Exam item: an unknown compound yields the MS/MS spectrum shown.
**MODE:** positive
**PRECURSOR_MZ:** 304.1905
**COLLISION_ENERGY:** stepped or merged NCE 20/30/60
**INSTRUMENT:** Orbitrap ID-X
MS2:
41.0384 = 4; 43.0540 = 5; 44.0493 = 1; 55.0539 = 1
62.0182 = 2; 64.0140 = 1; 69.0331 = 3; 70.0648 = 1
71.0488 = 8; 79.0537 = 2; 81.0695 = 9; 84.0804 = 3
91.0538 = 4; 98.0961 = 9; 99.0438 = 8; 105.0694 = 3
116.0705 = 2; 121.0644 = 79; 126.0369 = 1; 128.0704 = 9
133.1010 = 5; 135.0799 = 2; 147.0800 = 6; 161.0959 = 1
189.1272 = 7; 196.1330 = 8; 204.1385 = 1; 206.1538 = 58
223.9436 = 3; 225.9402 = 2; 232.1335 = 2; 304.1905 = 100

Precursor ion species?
[M+H]+
Monoisotopic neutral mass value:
303.1834
What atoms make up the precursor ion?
C18H26NO3+
Determine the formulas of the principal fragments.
206.1538 C13H20NO+; 196.1330 C11H18NO2+; 128.0704 C6H10NO2+; 121.0644 C8H9O+; 99.0438 C5H7O2+; 98.0961 C6H12N+; 81.0695 C6H9+; 71.0488 C4H7O+
Label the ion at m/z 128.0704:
C6H10NO2+
Single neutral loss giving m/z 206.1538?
C5H6O2
Write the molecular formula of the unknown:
C18H25NO3
What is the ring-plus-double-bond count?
7
Functional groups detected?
amide; methoxy; benzene ring
Structure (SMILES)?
COc1ccc(C2CCCCN(C(=O)C3CCOC3)C2)cc1
